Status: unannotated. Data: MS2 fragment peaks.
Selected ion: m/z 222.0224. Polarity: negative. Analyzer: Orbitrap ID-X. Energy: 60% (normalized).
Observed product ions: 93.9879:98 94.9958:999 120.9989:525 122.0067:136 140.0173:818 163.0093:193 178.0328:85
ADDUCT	[M-H]-
FORMULA	C10H9NO3S
SMILES	CC1Sc2ccc(C(=O)O)cc2NC1=O
